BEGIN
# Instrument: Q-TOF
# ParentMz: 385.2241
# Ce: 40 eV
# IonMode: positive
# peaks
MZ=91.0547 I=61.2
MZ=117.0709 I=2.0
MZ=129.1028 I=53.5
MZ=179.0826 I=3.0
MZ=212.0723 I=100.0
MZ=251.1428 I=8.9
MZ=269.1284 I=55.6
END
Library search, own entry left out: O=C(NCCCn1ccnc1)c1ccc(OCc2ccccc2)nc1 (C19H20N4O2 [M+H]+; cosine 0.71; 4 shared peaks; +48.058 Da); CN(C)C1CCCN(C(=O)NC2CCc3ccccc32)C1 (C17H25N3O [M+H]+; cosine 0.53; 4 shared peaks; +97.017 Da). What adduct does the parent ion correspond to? [M+NH4]+. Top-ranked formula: C21H25N3O3. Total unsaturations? 11. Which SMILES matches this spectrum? CC(=O)N(C)C1CCN(C(=O)c2ccc(OCc3ccccc3)nc2)CC1.
